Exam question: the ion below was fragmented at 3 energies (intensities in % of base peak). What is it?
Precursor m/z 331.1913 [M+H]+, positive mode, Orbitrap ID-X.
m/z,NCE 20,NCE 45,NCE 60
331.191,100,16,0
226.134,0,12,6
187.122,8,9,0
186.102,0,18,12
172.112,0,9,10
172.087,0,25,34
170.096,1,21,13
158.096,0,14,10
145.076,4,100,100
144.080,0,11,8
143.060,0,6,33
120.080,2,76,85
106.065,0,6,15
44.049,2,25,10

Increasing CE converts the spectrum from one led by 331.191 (C21H23N4+) to one led by 145.076 (C9H9N2+).
- Which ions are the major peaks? 226.134 C14H16N3+; 186.102 C11H12N3+; 172.112 C12H14N+; 172.087 C10H10N3+; 170.096 C12H12N+; 158.096 C11H12N+; 145.076 C9H9N2+; 144.080 C10H10N+
- State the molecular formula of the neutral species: C21H22N4
- Can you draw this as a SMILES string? Cc1nc2ccccc2nc1N1CC2CN(c3ccccc3)CC2C1
